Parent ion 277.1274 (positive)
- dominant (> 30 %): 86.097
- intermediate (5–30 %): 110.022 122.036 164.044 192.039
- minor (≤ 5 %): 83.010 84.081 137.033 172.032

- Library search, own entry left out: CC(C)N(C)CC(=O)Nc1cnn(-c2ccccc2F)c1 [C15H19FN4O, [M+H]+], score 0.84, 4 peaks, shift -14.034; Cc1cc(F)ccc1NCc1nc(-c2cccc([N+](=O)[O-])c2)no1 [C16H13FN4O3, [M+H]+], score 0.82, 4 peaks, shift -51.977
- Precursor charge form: [M+H]+
- Assigned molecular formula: C11H15F3N4O
- Double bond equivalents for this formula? 5
- Does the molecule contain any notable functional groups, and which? urea; pyrazole; trifluoromethyl
- Annotated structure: CCN(C(=O)Nc1cnn(CC(F)(F)F)c1)C1CC1
- Which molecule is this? 3-cyclopropyl-3-ethyl-1-[1-(2,2,2-trifluoroethyl)-1H-pyrazol-4-yl]urea
- Which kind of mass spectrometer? Bruker timsTOF Pro 2
- Collision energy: 40 eV
- CCS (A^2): 159.7
